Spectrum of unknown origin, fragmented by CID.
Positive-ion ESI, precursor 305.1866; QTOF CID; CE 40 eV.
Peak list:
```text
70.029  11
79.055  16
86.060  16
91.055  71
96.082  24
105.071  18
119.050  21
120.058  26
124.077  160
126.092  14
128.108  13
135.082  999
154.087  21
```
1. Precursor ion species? [M+H]+
2. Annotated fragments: 135.082 C9H11O+; 124.077 C7H10NO+; 91.055 C7H7+
3. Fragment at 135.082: C9H11O+
4. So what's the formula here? C17H24N2O3
5. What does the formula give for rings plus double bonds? 7
6. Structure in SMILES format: COc1ccc(CNC(=O)N2CCOCC2C2CC2)cc1C
